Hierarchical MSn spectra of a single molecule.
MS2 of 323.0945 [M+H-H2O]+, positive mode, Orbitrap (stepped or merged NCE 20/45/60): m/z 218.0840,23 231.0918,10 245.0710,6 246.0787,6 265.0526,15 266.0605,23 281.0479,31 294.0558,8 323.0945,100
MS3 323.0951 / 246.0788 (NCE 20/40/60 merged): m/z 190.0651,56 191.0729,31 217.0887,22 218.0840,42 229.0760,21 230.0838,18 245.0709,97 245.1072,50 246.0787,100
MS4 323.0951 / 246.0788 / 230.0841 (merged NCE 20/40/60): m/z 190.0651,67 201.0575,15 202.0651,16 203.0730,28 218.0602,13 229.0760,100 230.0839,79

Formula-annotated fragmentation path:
C19H16ClN2O+, minus C3H6Cl gives C16H10N2O+, minus O gives C16H10N2+
1. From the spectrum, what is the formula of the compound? C19H17ClN2O2
2. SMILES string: [nH]1cc(C2(O)C(=O)N(CCC)c3ccc(Cl)cc32)c2ccccc12
